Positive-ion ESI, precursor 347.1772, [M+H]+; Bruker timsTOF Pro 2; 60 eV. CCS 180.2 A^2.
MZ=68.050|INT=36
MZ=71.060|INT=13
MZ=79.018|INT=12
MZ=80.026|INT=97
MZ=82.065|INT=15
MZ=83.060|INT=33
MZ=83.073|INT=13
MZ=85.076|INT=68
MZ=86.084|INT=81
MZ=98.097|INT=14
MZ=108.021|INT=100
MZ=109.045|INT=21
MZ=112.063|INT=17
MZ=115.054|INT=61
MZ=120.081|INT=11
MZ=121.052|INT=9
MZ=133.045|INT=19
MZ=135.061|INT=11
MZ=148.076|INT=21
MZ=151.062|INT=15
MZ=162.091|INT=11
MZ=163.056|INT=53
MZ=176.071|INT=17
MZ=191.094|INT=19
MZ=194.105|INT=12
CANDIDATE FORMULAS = C19H23FN2O3 (+1.9 ppm), C14H26N4O4S (+7.1 ppm), C16H24F6O (-9.3 ppm), C24H23FO (-9.7 ppm); 57 CHNOPSFCl formulas within 10 ppm
FORMULA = C19H23FN2O3
DIAGNOSTIC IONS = 109.045 = fluorobenzyl
RDBE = 9
GROUPS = amide, tertiary amine, benzene ring, pyrrolidine, furan, aryl fluoride
SMILES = CC1CN(C(=O)c2ccc(COc3ccccc3F)o2)CC1N(C)C
NAME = 1-{5-[(2-fluorophenoxy)methyl]furan-2-carbonyl}-N,N,4-trimethylpyrrolidin-3-amine
